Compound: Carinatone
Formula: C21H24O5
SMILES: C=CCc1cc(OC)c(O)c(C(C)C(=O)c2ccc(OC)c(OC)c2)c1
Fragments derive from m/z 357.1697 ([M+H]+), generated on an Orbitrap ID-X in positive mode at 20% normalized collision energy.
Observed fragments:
139.0756,0.26 C8H11O2+
151.0391,0.06 C8H7O3+
165.0550,0.21 C9H9O3+
165.0914,0.08 C10H13O2+
187.0757,0.16 C12H11O2+
191.1072,1.00 C12H15O2+
193.0864,0.26 C11H13O3+
219.1023,0.45 C13H15O3+
250.1545,0.06
339.1599,0.08 C21H23O4+
357.1707,0.37 C21H25O5+
